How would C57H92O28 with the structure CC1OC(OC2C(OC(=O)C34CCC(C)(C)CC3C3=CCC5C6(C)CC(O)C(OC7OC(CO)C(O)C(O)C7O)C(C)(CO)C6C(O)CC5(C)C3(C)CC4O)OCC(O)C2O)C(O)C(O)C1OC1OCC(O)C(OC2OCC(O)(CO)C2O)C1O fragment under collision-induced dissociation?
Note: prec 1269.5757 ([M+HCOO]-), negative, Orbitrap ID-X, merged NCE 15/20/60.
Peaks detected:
85.0292, int 1000 [C4H5O2-]; 71.0135, int 971 [C3H3O2-]; 113.0241, int 646 [C5H5O3-]; 89.0240, int 418 [C3H5O3-]; 101.0241, int 417 [C4H5O3-]
